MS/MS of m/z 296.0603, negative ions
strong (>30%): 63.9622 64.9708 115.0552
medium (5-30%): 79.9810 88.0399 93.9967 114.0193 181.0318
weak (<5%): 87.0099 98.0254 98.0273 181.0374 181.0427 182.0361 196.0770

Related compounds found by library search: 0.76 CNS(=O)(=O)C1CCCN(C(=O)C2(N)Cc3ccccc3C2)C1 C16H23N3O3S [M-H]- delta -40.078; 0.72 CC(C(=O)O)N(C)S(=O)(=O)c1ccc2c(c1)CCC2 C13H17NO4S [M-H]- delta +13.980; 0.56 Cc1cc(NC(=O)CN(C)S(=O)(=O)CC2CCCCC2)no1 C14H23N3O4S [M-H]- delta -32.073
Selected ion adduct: [M-H]-
Provide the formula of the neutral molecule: C13H15NO5S
Product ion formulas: 181.0318 C9H9O2S-, 115.0552 C9H7-, 114.0193 C4H4NO3-, 93.9967 CH4NO2S-, 88.0399 C3H6NO2-, 79.9810 H2NO2S-, 64.9708 HO2S-, 63.9622 O2S-
Q: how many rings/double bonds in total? 7
Identify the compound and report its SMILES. O=C(O)C1(O)CN(S(=O)(=O)C2Cc3ccccc3C2)C1
Which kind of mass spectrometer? Bruker timsTOF Pro 2
Which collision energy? 40 eV
CCS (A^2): 164.5
